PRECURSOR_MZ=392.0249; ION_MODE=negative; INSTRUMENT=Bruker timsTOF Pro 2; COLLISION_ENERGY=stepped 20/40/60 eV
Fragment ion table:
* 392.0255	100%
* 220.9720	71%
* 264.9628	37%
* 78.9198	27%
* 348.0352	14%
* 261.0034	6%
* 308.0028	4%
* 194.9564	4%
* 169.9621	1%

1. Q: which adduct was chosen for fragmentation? [M-H]-
2. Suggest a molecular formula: C16H16BrN3O4
3. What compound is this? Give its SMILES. O=C(O)CC1CN(C(=O)c2cn(-c3ccc(Br)cc3)cn2)CCO1
4. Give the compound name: 2-{4-[1-(4-bromophenyl)-1H-imidazole-4-carbonyl]morpholin-2-yl}acetic acid
